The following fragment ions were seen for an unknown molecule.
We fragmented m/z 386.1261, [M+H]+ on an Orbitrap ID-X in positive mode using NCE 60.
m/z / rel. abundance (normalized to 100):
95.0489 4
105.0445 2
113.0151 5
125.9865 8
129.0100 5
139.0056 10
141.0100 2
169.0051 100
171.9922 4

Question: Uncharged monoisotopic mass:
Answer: 385.1193
Question: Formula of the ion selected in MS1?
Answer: C20H21ClN3O3+
Question: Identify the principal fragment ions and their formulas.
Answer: 169.0051 C8H6ClO2+, 129.0100 C6H6ClO+, 125.9865 C6H3ClO+, 113.0151 C6H6Cl+
Question: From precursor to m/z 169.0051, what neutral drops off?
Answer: C12H15N3O
Question: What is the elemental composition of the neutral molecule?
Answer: C20H20ClN3O3
Question: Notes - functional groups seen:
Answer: amide; methoxy; benzene ring; aryl chloride
Question: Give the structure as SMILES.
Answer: COc1ccc(Cl)cc1C(=O)N(Cc1nc(-c2ccccc2)no1)C(C)C
